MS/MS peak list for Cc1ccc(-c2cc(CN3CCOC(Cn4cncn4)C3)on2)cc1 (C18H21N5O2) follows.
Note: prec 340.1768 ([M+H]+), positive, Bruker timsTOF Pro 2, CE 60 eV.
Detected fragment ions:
112.076 999 C6H10NO+
91.055 648 C7H7+
144.082 454 C10H10N+
108.056 222 C5H6N3+
118.066 204 C8H8N+
126.067 138 C5H8N3O+
181.109 121 C8H13N4O+
138.067 107 C6H8N3O+
84.081 80 C5H10N+
82.066 72 C5H8N+
115.055 65
119.050 50
117.071 47
143.073 33 C10H9N+
130.065 31 C9H8N+
94.066 30 C6H8N+
CCS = 181.5
